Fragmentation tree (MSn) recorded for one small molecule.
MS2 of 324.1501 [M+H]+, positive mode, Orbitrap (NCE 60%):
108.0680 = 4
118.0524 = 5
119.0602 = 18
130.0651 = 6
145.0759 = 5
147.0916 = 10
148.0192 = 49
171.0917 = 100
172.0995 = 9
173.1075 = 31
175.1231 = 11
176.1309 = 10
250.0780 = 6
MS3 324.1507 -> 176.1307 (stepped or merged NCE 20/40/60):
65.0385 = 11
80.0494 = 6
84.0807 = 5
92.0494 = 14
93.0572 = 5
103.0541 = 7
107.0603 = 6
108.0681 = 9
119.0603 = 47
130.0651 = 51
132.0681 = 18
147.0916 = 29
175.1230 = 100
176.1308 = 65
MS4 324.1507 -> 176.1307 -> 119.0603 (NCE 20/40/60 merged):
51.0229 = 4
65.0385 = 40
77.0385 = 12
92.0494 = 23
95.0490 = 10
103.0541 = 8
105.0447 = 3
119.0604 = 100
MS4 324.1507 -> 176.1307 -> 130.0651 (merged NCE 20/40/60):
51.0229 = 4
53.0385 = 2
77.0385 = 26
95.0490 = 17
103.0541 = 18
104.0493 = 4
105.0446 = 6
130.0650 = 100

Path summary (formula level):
C19H19FN3O+ -(C8H3FNO)-> C11H16N2+ -(C4H9)-> C7H7N2+
C19H19FN3O+ -(C8H3FNO)-> C11H16N2+ -(C2H8N)-> C9H8N+
Candidate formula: C19H18FN3O. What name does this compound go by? 4-cyano-2-fluoro-N-(2-piperidin-1-ylphenyl)benzamide. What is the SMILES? N(C(=O)c1ccc(C#N)cc1F)c1ccccc1N1CCCCC1.
